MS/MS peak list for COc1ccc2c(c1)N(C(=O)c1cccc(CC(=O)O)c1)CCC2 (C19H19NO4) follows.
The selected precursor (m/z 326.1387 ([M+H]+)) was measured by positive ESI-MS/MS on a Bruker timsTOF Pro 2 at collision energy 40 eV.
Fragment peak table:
Strong, > 30 % at m/z 163.039 [C9H7O3+].
Medium, 5–30 % at m/z 79.055 [C6H7+], 89.039 [C7H5+], 119.050 [C8H7O+], 135.044 [C8H7O2+], 162.055 [C9H8NO2+].
Weak, ≤ 5 % at m/z 77.039 [C6H5+], 91.054 [C7H7+], 107.049 [C7H7O+], 117.034 [C8H5O+], 164.107 [C10H14NO+].
